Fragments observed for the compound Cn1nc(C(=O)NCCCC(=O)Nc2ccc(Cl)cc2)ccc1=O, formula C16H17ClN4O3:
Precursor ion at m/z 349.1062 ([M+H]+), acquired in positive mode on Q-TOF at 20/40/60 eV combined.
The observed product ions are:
strong (>30%): 222.0878 137.0350
medium (5-30%): 126.0105 109.0396 109.0284 95.0128
weak (<5%): 196.0525 154.0062
